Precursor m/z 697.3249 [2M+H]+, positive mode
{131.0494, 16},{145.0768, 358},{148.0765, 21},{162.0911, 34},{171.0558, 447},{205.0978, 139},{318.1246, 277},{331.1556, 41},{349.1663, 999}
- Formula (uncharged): C20H20N4O2
- Unsaturation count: 13
- Which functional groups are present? amide, benzene ring, pyrazole
- Deduced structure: N(CCc1cccc(C(=O)NC)c1)C(=O)c1c[nH]nc1-c1ccccc1
- Which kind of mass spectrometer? Bruker timsTOF Pro 2
- Collision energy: stepped 20/40/60 eV
- Collision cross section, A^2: 253.3
